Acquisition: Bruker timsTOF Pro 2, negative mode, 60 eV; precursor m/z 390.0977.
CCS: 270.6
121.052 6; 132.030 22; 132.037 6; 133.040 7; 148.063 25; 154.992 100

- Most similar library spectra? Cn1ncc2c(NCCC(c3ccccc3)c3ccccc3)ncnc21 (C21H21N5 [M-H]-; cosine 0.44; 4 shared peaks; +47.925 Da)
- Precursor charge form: [M+HCOO]-
- State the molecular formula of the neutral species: C16H16ClN5O2
- Give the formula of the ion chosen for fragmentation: C17H17ClN5O4-
- Best-matching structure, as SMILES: Cn1cc2c(NCCc3cc(Cl)c4c(c3)OCCO4)ncnc2n1
- Compound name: N-[2-(8-chloro-2,3-dihydro-1,4-benzodioxin-6-yl)ethyl]-2-methyl-2H-pyrazolo[3,4-d]pyrimidin-4-amine
